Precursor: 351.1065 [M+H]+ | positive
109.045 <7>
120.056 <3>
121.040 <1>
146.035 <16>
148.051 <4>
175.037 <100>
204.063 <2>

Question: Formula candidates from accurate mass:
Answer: C8H15ClF4N8O (-0.4 ppm), C16H13F3N4O2 (+0.5 ppm), C16H21F3OS2 (+1.8 ppm), C21H18O3S (+4.5 ppm), C9H23ClN4O6S (-9.9 ppm); 109 CHNOPSFCl formulas within 10 ppm
Question: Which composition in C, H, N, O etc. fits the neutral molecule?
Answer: C16H13F3N4O2
Question: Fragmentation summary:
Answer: 175.037 C8H6F3O+, 148.051 C7H6N3O+, 146.035 C7H4N3O+
Question: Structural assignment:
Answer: CN(Cc1ccc(OC(F)(F)F)cc1)C(=O)c1cnn2ncccc12
Question: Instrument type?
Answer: Bruker timsTOF Pro 2
Question: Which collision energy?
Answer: 40 eV
Question: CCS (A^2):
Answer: 178.1
